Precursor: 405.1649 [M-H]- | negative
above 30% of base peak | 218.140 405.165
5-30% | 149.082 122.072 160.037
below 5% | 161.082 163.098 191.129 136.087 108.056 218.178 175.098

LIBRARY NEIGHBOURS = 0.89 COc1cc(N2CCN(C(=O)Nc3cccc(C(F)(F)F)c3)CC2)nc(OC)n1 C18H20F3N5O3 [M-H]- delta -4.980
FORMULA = C19H21F3N6O
SMILES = CC1CN=C2C=C(N3CCN(C(=O)Nc4ccc(C(F)(F)F)cc4)CC3)N=CN21
NAME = 4-{3-METHYL-2H,3H-IMIDAZO[1,2-C]PYRIMIDIN-7-YL}-N-[4-(TRIFLUOROMETHYL)PHENYL]PIPERAZINE-1-CARBOXAMIDE
INSTRUMENT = Orbitrap ID-X
COLLISION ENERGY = stepped or merged NCE 20/30/45/60
